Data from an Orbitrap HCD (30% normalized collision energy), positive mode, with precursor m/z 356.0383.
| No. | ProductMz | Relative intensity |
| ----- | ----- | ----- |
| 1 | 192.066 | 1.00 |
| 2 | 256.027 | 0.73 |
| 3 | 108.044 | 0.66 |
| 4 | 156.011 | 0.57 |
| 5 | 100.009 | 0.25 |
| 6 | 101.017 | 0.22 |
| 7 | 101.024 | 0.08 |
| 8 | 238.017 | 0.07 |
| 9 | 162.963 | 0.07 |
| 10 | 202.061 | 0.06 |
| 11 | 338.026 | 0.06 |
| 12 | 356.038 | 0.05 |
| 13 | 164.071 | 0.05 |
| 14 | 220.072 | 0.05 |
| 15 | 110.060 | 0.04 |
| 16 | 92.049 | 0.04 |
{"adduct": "[M+H]+", "formula": "C13H13N3O5S2", "smiles": "O=C(O)CCC(=O)Nc1ccc(S(=O)(=O)Nc2nccs2)cc1", "name": "succinylsulfathiazole"}
